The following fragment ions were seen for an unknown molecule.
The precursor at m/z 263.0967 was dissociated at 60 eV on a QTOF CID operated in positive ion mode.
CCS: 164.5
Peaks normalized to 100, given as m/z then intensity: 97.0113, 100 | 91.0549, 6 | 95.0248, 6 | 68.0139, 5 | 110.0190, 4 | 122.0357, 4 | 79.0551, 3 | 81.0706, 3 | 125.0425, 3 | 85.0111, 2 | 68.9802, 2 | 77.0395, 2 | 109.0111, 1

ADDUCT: [M+H]+
FORMULA: C12H14N4OS
GROUPS: amide, aniline nitrogen, thiophene, pyrimidine
SMILES: CCC(NC(=O)c1cncnc1N)c1cccs1
